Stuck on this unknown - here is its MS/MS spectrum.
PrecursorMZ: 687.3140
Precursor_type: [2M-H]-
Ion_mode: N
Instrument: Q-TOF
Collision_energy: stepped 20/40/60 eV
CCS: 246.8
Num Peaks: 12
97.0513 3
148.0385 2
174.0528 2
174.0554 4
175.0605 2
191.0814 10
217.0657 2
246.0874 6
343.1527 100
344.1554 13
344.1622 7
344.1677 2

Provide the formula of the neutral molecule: C16H20N6O3
Which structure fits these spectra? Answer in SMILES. CCn1cnnc1CNC(=O)NC(C)c1ccc2c(c1)NC(=O)CO2
